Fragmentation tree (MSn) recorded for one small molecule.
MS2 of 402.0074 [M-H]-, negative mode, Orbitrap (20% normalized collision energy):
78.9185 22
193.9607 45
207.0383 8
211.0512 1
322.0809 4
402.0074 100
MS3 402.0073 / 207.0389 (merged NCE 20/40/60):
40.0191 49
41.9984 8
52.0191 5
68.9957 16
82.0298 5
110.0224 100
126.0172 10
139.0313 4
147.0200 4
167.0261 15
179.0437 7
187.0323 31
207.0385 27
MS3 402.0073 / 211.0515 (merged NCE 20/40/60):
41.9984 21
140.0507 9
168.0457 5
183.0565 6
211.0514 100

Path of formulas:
C15H12BrF3N3O2-, minus C8H6BrN gives C7H6F3N2O2-
C15H12BrF3N3O2-, minus C3H5BrF3N gives C12H7N2O2-
Formula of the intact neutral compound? C15H13BrF3N3O2
Annotation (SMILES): O=C(NC1CCN(CC(F)(F)F)C1=O)c1[nH]c2ccccc2c1Br
